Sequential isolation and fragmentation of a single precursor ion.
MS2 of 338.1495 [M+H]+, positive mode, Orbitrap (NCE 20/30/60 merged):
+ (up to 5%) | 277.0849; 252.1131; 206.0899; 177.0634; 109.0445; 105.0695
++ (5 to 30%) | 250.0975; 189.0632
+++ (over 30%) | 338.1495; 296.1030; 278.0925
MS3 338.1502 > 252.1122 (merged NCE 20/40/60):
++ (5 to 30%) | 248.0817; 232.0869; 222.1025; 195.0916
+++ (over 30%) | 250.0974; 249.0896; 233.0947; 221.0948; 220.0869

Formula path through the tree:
C19H20N3O3+ -(C4H6O2)-> C15H14N3O+
Q: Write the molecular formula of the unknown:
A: C19H19N3O3
Q: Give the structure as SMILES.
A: Cc1ccc2c(Nc3ccc(O)cc3)c(C(=O)OC(C)C)cnc2n1
Q: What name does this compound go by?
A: PROPAN-2-YL 4-[(4-HYDROXYPHENYL)AMINO]-7-METHYL-1,8-NAPHTHYRIDINE-3-CARBOXYLATE
